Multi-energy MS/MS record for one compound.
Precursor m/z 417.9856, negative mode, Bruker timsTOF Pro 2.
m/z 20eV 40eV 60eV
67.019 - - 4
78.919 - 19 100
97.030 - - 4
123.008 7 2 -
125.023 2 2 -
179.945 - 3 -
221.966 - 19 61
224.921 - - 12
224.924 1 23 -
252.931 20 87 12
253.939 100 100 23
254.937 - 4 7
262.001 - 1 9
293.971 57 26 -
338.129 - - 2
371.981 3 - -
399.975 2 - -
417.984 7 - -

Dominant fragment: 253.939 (C8H5BrN3S-) at low energy, 78.919 (Br-) at high energy.
ADDUCT: [M-H]-
FRAGMENTS: 293.971 C11H9BrN3S-, 253.939 C8H5BrN3S-, 221.966 C8H5BrN3-, 78.919 Br-
FORMULA: C17H14BrN3O3S
SMILES: C=CCn1c(SCc2cc(=O)c(O)co2)nnc1-c1ccc(Br)cc1
NAME: 2-({[5-(4-bromophenyl)-4-(prop-2-en-1-yl)-4H-1,2,4-triazol-3-yl]sulfanyl}methyl)-5-hydroxy-4H-pyran-4-one
